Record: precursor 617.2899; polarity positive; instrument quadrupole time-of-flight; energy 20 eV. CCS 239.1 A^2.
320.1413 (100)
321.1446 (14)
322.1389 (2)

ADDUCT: [2M+Na]+
FORMULA: C14H23N3O2S
